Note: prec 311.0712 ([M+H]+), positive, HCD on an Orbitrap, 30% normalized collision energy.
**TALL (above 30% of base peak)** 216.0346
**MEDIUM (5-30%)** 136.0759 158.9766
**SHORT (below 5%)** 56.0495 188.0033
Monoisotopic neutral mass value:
310.0640
Chemical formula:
C15H16Cl2N2O
Label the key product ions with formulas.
216.0346 C10H12Cl2N+; 188.0033 C8H8Cl2N+; 158.9766 C7H5Cl2+; 136.0759 C8H10NO+
Anyone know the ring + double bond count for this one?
8
SMILES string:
Clc1cccc(CNCCCOc2ccccn2)c1Cl
Exam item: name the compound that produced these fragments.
N-(2,3-dichlorobenzyl)-3-(pyridin-2-yloxy)propan-1-amine
